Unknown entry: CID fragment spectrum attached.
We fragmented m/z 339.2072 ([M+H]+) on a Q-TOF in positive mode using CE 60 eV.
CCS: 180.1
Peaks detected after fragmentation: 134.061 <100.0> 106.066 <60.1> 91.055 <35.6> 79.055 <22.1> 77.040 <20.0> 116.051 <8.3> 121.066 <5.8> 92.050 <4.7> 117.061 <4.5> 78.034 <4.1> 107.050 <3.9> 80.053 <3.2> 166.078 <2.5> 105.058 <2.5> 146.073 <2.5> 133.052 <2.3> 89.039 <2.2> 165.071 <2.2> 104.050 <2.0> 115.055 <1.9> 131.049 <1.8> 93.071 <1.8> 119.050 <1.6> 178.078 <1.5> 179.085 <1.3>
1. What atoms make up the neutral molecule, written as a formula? C21H26N2O2
2. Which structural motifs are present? amide; methoxy; tertiary amine; benzene ring; piperidine
3. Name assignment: 3-{[(2R,4S)-2-(2-methoxyphenyl)-4-methylpiperidin-1-yl]methyl}benzamide
4. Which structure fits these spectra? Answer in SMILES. COc1ccccc1C1CC(C)CCN1Cc1cccc(C(N)=O)c1
